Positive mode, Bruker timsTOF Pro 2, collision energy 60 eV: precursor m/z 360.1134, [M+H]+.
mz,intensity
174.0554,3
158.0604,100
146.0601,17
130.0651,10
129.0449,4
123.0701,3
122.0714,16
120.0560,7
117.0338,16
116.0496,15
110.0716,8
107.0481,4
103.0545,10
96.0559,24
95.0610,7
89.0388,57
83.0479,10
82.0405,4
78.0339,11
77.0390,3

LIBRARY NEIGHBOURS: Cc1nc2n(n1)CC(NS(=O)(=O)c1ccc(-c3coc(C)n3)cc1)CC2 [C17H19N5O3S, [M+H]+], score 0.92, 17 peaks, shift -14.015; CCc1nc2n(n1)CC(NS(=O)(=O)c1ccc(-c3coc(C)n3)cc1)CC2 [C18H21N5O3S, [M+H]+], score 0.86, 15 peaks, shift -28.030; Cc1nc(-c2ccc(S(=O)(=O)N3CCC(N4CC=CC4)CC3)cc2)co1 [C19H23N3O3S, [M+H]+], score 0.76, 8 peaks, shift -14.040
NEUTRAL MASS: 359.1052
CANDIDATE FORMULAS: C9H23ClN7O2PS (+0.3 ppm), C13H24ClF2N3S2 (-2.0 ppm), C16H17N5O3S (+2.5 ppm), C11H21ClF2N5O2P (-7.9 ppm), C14H16F3N5OS (+9.4 ppm); 92 CHNOPSFCl formulas within 10 ppm
FORMULA: C16H17N5O3S
FRAGMENTS: 158.0604 C10H8NO+; 146.0601 C9H8NO+; 122.0714 C6H8N3+; 116.0496 C8H6N+; 96.0559 C4H6N3+
GROUPS: sulfonamide, benzene ring
SMILES: Cc1nc(-c2ccc(S(=O)(=O)NC3CCc4ncnn4C3)cc2)co1
